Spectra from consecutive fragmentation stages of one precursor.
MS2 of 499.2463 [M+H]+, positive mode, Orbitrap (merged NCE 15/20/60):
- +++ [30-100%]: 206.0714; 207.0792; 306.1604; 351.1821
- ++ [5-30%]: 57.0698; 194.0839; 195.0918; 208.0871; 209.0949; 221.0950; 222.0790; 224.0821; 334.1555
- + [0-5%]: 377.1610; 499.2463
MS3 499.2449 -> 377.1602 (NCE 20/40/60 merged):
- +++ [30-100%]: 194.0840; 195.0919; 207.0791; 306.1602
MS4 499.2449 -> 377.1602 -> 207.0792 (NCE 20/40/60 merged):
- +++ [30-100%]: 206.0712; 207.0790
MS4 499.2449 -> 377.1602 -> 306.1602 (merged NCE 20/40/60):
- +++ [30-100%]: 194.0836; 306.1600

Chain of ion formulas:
C28H31N6O3+ -(C7H10N2)-> C21H21N4O3+ -(C8H12NO3)-> C13H9N3+
C28H31N6O3+ -(C7H10N2)-> C21H21N4O3+ -(C2HNO2)-> C19H20N3O+
formula	C28H30N6O3
name	Sograzepide
smiles	c1ccc(C2=NC(NC(=O)Nc3cccc(NC)c3)C(=O)N(CC(=O)C(C)(C)C)c3ccccc32)nc1
